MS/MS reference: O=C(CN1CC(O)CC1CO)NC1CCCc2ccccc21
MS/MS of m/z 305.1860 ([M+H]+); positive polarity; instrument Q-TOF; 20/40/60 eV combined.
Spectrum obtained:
[91.055, 39] = C7H7+|[112.077, 4] = C6H10NO+|[115.055, 4] = C9H7+|[116.063, 8] = C9H8+|[129.071, 7] = C10H9+|
[130.087, 39] = C6H12NO2+|[131.087, 100] = C10H11+|[157.098, 2] = C7H13N2O2+|[175.109, 38] = C7H15N2O3+|[305.186, 28] = C17H25N2O3+
